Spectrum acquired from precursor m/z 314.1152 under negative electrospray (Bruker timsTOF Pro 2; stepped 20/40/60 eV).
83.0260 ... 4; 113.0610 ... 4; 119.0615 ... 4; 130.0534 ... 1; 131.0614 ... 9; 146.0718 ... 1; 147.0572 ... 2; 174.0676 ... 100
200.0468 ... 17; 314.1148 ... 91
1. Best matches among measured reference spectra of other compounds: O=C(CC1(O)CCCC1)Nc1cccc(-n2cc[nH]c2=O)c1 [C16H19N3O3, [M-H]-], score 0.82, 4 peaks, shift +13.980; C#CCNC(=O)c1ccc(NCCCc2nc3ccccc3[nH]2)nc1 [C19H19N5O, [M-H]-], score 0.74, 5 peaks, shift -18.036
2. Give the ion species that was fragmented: [M-H]-
3. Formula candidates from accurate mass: C16H17N3O4 (+1.8 ppm), C19H16F3N (-3.2 ppm), C14H22NO5P (-3.4 ppm), C10H18N7O3P (+5.1 ppm), C16H20ClF2NO (+7.4 ppm); 43 CHNOPSFCl formulas within 10 ppm
4. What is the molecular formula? C16H17N3O4
5. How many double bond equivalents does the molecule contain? 10
6. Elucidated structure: CC1(C)CC1(C(=O)O)C(=O)Nc1cccc(-n2cc[nH]c2=O)c1
